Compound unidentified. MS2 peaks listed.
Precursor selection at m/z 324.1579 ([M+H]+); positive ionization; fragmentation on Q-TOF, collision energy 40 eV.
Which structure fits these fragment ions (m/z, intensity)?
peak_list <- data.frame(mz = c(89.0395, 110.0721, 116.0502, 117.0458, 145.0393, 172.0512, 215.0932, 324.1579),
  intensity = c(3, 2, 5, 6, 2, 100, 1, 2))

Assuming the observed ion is [M+H]+, M is 324.1579 - 1.0073 = 323.1506 Da.
There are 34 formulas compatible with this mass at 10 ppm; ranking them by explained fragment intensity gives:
C13H18FN7O2 +0.1 ppm, 100%
C14H22N5O2P -1.5 ppm, 100%
C16H17N7O +3.6 ppm, 100%
C13H21N7OS -6.8 ppm, 100%
Result: C16H17N7O (+3.6 ppm, RDBE 12). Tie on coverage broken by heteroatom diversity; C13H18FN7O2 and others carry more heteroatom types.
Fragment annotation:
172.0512 C9H6N3O+, loss of C7H12N4
117.0458 C7H5N2+, loss of C9H13N5O
Fragment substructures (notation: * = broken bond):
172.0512 *C(=O)c1cnn(-c2ccccc2)n1
Note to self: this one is CCc1nnc2n1CCN(C(=O)c1cnn(-c3ccccc3)n1)C2, C16H17N7O.
